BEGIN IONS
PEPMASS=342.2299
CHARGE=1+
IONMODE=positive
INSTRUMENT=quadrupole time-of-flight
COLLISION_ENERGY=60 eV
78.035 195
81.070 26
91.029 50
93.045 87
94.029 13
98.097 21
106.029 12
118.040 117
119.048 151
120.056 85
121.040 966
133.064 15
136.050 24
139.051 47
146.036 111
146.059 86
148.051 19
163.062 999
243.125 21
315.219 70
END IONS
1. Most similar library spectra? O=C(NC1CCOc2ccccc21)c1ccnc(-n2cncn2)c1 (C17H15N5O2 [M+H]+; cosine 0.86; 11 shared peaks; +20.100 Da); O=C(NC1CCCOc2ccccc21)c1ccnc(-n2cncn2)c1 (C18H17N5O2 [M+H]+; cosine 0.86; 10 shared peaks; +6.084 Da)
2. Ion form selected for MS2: [M+H]+
3. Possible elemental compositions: C16H28FN5O2 (-0.2 ppm), C19H27N5O (+3.1 ppm), C13H29F2N5O3 (-3.6 ppm), C15H32FNO6 (+3.7 ppm), C14H33FN3O3P (-5.1 ppm); 16 CHNOPSFCl formulas within 10 ppm
4. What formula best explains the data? C19H27N5O
5. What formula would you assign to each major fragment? 121.040 C6H5N2O+, 93.045 C5H5N2+, 78.035 C5H4N+
6. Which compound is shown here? N-[4-(2-methylbutan-2-yl)cyclohexyl]-2-(1H-1,2,4-triazol-1-yl)pyridine-4-carboxamide
7. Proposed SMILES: CCC(C)(C)C1CCC(NC(=O)c2ccnc(-n3cncn3)c2)CC1
